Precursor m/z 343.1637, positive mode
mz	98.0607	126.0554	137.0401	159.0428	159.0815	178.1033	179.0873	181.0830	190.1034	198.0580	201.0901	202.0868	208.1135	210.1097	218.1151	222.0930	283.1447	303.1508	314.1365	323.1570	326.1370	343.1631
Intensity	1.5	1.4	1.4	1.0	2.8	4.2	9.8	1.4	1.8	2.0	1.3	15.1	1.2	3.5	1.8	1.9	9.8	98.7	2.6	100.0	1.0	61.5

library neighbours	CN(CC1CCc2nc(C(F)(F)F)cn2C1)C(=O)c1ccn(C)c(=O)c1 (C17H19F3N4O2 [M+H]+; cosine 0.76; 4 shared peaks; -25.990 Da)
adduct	[M+H]+
candidate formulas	C14H23ClN6O2 (-2.0 ppm), C17H21F3N2O2 (+2.7 ppm), C15H29F2O2PS (-8.7 ppm), C16H27N2O2PS (+9.8 ppm); 57 CHNOPSFCl formulas within 10 ppm
formula	C17H21F3N2O2
fragments	323.1570 C17H21F2N2O2+; 303.1508 C17H20FN2O2+; 283.1447 C17H19N2O2+
groups	amide; lactam; benzene ring; trifluoromethyl
smiles	C1CC(C(=O)NCC(C)(C)c2cccc(C(F)(F)F)c2)CNC1=O
instrument	Bruker timsTOF Pro 2
collision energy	20 eV
ccs	171.6
